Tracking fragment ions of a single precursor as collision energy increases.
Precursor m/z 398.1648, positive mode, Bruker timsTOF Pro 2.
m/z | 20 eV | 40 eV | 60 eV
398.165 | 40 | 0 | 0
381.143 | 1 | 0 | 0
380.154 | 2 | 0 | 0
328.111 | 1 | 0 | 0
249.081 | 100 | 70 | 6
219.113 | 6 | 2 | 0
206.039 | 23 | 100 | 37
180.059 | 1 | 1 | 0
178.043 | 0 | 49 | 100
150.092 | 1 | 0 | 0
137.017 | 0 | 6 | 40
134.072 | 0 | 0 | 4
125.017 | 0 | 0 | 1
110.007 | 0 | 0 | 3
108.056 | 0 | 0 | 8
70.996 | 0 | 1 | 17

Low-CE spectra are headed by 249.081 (C11H13N4OS+); high-CE spectra are headed by 178.043 (C8H8N3S+).
1. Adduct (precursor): [M+H]+
2. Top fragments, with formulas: 249.081 C11H13N4OS+; 206.039 C9H8N3OS+; 178.043 C8H8N3S+; 137.017 C6H5N2S+
3. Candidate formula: C20H23N5O2S
4. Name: 2-(2-methoxyphenyl)-1-[4-methyl-2-(1-methyl-1H-pyrazol-4-yl)-1,3-thiazole-5-carbonyl]piperazine
5. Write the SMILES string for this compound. c1c(-c2nc(C)c(C(=O)N3CCNCC3c3ccccc3OC)s2)cnn1C
